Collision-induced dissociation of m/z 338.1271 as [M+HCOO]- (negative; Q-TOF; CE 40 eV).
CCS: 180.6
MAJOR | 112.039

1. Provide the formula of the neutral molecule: C13H16FN5O2
2. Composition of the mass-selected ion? C14H17FN5O4-
3. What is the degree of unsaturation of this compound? 8
4. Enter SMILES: N1(C2CN(c3ncc(F)cn3)C2)CC(C(=O)NC)CC1=O
